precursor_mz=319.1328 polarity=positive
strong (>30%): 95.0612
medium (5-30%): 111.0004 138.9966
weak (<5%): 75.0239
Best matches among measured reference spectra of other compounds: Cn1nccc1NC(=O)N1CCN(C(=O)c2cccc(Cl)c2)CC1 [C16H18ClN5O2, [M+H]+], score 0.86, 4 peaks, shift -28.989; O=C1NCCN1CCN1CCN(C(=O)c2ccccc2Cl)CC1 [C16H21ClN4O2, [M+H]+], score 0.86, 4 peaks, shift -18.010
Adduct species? [M+H]+
Which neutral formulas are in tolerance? C9H18F4N6S (+1.7 ppm), C16H19ClN4O (+2.5 ppm), C14H24ClN2O2P (-2.7 ppm); 55 CHNOPSFCl formulas within 10 ppm
Which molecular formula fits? C16H19ClN4O
Assigned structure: Cn1nccc1CN1CCN(C(=O)c2ccc(Cl)cc2)CC1
Instrument: Bruker timsTOF Pro 2
Which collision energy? 60 eV
Collision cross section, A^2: 182.1
